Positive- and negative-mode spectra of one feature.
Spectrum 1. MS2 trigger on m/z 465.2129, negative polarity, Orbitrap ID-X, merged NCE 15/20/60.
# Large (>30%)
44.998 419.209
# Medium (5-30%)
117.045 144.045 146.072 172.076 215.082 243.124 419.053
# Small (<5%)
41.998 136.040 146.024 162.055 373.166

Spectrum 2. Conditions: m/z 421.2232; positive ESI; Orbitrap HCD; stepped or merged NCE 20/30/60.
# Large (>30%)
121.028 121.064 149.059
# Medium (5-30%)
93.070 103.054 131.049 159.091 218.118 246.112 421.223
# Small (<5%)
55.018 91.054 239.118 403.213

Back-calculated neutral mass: 420.2147 from 465.2129 as [M+HCOO]-, 420.2159 from 421.2232 as [M+H]+.
1. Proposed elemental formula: C24H28N4O3
2. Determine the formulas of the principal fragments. from the [M+HCOO]- precursor, 419.209 C24H27N4O3-, 172.076 C11H10NO-, 146.072 C8H8N3-, 144.045 C9H6NO-, 117.045 C7H5N2-
3. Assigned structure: CCOc1ccccc1C(=O)N1CCCC1C(=O)NCc1nc2ccccc2n1CC
